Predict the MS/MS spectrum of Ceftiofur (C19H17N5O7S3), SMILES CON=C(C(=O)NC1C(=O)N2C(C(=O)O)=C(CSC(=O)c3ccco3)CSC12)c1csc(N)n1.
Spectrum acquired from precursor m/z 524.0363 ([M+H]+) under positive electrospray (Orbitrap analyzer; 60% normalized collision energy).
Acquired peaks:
dominant: 95.0125, 125.0040, 126.0118, 127.0196 | intermediate: 97.0104, 99.0009, 112.0213, 112.0391, 140.0163, 140.9990, 144.0225, 156.0225, 166.0306, 182.0256, 183.0336, 199.9946
